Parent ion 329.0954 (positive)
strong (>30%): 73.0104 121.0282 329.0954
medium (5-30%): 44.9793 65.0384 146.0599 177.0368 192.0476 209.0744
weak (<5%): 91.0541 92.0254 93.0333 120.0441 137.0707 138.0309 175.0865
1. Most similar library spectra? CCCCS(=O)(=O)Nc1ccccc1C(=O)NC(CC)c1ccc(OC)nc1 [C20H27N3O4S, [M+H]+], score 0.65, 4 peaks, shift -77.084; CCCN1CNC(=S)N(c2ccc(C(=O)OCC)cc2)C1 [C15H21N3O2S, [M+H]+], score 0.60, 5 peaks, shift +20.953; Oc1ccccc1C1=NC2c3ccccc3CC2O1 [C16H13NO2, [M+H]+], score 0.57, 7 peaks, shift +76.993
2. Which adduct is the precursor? [M+H]+
3. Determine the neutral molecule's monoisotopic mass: 328.0882
4. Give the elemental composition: C17H16N2O3S
5. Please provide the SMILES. O=C(NN=Cc1cccc(OC2CSC2)c1)c1ccccc1O
6. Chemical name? 2-hydroxy-N'-[3-(3-thietanyloxy)benzylidene]benzohydrazide
7. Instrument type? Orbitrap ID-X, MSn scans merged into one pseudo-MS2
8. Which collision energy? NCE 20/30/40/60 merged
